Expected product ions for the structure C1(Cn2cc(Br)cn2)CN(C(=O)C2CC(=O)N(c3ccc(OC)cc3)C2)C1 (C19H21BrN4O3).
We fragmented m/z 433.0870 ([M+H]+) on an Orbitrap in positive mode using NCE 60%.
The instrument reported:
ProductMz: 70.0648,84.0441,108.0566,121.0519,136.0754,152.0704,158.9550,216.9973
Rel. Int.: 3,3,7,6,100,7,5,3
